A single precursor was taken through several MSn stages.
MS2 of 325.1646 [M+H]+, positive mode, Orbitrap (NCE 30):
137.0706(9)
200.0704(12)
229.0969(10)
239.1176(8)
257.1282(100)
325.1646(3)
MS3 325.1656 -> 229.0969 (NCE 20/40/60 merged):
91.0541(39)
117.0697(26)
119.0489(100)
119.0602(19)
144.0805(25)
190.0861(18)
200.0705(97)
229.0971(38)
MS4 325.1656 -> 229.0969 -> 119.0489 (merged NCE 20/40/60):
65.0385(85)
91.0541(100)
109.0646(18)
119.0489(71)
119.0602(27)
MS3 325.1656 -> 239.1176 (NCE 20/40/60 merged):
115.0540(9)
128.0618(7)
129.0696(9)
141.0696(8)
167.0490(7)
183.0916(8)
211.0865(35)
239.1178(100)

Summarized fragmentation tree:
C18H21N4O2+ -(C5H8N2)-> C13H13N2O2+
C18H21N4O2+ -(C3H6N2O)-> C15H15N2O+
Which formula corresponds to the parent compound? C18H20N4O2. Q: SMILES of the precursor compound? Cc1ccc(-c2cc(CC(=O)NCCCn3ccnc3)no2)cc1.
